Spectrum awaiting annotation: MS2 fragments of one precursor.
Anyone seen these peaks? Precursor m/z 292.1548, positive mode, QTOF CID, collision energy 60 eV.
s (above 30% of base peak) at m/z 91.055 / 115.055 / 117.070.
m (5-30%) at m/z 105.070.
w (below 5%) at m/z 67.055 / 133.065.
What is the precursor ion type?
[M+H]+
Give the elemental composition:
C16H21NO4
Molecular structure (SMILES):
O=C(O)C(CNC(=O)C1CCCOC1)Cc1ccccc1
